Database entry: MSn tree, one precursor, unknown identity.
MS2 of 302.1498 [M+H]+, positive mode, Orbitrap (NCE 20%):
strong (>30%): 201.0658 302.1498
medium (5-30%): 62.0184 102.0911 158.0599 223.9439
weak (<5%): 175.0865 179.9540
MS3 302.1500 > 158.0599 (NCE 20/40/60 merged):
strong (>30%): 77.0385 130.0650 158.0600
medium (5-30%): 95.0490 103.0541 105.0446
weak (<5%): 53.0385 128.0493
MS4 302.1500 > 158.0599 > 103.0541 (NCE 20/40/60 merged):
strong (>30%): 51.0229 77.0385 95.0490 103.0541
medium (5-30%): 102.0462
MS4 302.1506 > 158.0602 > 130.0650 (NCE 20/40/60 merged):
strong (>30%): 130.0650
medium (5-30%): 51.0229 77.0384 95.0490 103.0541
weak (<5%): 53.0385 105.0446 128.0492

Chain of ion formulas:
C16H20N3O3+ -(C6H12N2O2)-> C10H8NO+ -(C2HNO)-> C8H7+
C16H20N3O3+ -(C6H12N2O2)-> C10H8NO+ -(CO)-> C9H8N+
{"formula": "C16H19N3O3", "smiles": "C1CC(NC(=O)NCc2cccnc2-c2ccco2)CCO1"}
